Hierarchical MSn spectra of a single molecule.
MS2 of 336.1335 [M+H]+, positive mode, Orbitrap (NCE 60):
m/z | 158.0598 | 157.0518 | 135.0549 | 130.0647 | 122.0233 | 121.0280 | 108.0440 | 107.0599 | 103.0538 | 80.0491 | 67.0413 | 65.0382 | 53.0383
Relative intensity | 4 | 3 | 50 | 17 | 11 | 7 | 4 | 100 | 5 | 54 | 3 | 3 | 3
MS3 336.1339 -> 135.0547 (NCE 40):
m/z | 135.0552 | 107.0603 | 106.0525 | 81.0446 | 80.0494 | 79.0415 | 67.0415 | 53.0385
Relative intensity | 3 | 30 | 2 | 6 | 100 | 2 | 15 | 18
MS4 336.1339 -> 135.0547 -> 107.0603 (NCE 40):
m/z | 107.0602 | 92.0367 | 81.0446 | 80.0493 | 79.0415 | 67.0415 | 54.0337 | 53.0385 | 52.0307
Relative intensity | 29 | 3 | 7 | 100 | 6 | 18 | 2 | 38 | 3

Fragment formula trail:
C19H18N3O3+ -(C12H11NO2)-> C7H7N2O+ -(CO)-> C6H7N2+
Formula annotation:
C19H17N3O3
Compound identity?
3,5-di(2-furyl)-N-(4-methylphenyl)-4,5-dihydro-1H-pyrazole-1-carboxamide
Canonical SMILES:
Cc1ccc(NC(=O)N2N=C(c3ccco3)CC2c2ccco2)cc1
